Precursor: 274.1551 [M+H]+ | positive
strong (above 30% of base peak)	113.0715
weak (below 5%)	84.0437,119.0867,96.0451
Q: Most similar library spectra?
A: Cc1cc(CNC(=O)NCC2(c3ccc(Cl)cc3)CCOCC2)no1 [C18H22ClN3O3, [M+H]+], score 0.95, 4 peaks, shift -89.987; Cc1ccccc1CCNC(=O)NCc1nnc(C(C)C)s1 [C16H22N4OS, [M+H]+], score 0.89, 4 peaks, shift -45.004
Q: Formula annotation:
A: C15H19N3O2
Q: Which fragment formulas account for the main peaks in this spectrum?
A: 113.0715 C5H9N2O+; 84.0437 C4H6NO+
Q: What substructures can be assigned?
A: urea, benzene ring
Q: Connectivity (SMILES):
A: Cc1cc(CNC(=O)NCCc2ccccc2C)no1
Q: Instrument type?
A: Bruker timsTOF Pro 2
Q: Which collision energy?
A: 20 eV
Q: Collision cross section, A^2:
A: 236.2
